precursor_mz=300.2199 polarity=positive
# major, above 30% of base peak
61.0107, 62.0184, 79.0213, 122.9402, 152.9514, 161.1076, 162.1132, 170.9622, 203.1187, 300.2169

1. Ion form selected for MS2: [M]+
2. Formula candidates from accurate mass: C19H28N2O (+0.9 ppm), C9H26F2N8O (+2.3 ppm), C16H29FN2O2 (-2.9 ppm); 4 CHNOPSFCl formulas within 5 ppm
3. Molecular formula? C19H28N2O
4. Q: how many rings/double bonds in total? 7
5. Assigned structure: O=C(CCC1CCCCC1)Nc1cccc(N2CCCC2)c1
6. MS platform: Orbitrap ID-X
7. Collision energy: 60% (normalized)
